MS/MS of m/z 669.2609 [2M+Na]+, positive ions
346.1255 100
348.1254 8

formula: C17H22FNO2S
precursor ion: C34H44F2N2NaO4S2+
instrument: Bruker timsTOF Pro 2
collision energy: 20 eV
ccs: 251.1
